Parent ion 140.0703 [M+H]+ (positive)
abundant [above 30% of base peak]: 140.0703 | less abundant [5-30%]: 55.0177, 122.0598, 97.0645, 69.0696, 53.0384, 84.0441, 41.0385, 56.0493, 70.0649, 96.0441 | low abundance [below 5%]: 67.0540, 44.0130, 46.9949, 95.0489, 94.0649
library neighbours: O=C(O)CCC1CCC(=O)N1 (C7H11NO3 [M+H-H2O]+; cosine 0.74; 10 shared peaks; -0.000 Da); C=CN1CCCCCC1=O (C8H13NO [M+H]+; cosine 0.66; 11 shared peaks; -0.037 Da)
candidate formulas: C7H9NO2 (-2.2 ppm)
formula: C7H9NO2
fragments: 122.0598 C7H8NO+; 97.0645 C6H9O+; 84.0441 C4H6NO+; 69.0696 C5H9+; 56.0493 C3H6N+; 55.0177 C3H3O+; 53.0384 C4H5+; 41.0385 C3H5+
class: Pyrrolizidinones
smiles: O=C1CCC2CCC(=O)N12
name: Rolziracetam
instrument: Orbitrap ID-X
collision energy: stepped or merged NCE 20/30/60
